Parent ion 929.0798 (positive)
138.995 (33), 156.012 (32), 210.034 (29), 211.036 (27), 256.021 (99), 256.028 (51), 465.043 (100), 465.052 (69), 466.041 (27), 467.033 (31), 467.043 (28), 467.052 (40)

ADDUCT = [2M+H]+
FORMULA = C19H17ClN4O4S2
FRAGMENTS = 256.021 C9H10N3O2S2+, 156.012 C6H6NO2S+, 138.995 C5H3N2OS+
SMILES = O=C(CCNC(=O)c1ccc(Cl)cc1)Nc1ccc(S(=O)(=O)Nc2nccs2)cc1
INSTRUMENT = Bruker timsTOF Pro 2
COLLISION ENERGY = 20/40/60 eV combined
